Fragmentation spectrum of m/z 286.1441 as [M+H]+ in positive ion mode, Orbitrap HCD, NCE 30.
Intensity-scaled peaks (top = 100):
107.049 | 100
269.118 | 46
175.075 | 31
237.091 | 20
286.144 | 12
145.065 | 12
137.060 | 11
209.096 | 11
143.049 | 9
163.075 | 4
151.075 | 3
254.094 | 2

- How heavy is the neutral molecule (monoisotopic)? 285.1365
- Which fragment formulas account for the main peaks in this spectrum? 269.118 C17H17O3+, 237.091 C16H13O2+, 209.096 C15H13O+, 175.075 C11H11O2+, 145.065 C10H9O+, 143.049 C10H7O+, 137.060 C8H9O2+, 107.049 C7H7O+
- Which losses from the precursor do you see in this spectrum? H3N (ammonia) to 269.118
- Motif-indicating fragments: 107.049 = hydroxybenzyl
- Top-ranked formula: C17H19NO3
- Can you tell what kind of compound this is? Isoquinolines and derivatives
- SMILES: COc1cc2c(cc1O)C(Cc1ccc(O)cc1)NCC2
- Assigned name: Coclaurine
- What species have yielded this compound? Annona muricata, Stephania excentrica, Ziziphus jujuba, Stephania cephalantha and others
